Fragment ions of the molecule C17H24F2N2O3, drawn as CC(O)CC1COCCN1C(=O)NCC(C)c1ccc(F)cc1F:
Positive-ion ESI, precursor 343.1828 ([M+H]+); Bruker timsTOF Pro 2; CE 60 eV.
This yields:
# abundant
86.0600 / 77.0386
# less abundant
127.0359
# low abundance
141.0007 / 128.1078 / 104.0709 / 98.0965 / 72.0438
